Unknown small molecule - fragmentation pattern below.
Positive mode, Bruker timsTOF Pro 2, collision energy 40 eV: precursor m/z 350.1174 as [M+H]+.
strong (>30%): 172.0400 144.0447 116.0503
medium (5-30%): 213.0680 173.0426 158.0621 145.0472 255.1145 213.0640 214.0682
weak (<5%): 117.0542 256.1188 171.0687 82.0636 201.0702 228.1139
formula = C16H19N3O4S
rdbe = 9
groups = amide; phenol; sulfonamide; benzene ring; pyridine; piperidine
smiles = CS(=O)(=O)NC1CCN(C(=O)c2cc(O)nc3ccccc23)CC1
